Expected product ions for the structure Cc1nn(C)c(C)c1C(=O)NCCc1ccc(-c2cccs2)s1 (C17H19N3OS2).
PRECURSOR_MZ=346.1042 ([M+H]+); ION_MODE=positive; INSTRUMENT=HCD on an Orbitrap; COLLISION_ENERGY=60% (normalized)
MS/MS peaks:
strong (>30%): 137.0709 [C7H9N2O+]
medium (5-30%): 193.0142 [C10H9S2+] 160.0341 111.0916 [C6H11N2+] 110.0838 [C6H10N2+]
weak (<5%): 147.0264 70.0650 56.0494 [C3H6N+]
